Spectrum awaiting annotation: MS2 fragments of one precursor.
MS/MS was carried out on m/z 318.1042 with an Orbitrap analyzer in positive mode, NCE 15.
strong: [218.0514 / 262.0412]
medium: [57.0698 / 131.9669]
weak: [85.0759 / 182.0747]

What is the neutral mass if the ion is [M+H]+? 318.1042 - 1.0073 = 317.0969 Da.
Tolerance 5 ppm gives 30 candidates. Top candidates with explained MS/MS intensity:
C8H17F2N5O4S 0.0 ppm, 99%
C13H20ClN3O2S +1.4 ppm, 100%
C12H20N3O3PS +2.0 ppm, 100%
C11H16FN5O3S +3.6 ppm, 100%
No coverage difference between C13H20ClN3O2S and C12H20N3O3PS was observed; formula = C13H20ClN3O2S (+1.4 ppm, RDBE 5).
Top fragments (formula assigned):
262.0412 C9H13ClN3O2S+, loss of butene (C4H8)
218.0514 C8H13ClN3S+, loss of a Boc group, as isobutene + CO2 (C5H8O2)
131.9669 C4H3ClNS+, loss of C9H18N2O2
57.0698 C4H9+, loss of C9H12ClN3O2S; butyl cation
Fragment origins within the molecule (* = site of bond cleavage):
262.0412 *OC(=O)N1CCN(Cc2cnc(Cl)s2)CC1
218.0514 *N1CCN(Cc2cnc(Cl)s2)CC1
131.9669 *Cc1cnc(Cl)s1
57.0698 *C(C)(C)C
Match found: C13H20ClN3O2S / n1cc(CN2CCN(C(=O)OC(C)(C)C)CC2)sc1Cl
